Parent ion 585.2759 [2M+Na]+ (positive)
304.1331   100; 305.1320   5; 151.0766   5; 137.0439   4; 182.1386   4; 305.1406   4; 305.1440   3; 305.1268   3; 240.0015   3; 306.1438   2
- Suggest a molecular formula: C15H20FNO3
- Double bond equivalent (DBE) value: 6
- What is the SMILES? COc1ccc(C(C)NC(=O)CC2CCCO2)cc1F
- Instrument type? Bruker timsTOF Pro 2
- Energy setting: 60 eV
- Collision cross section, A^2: 230.5
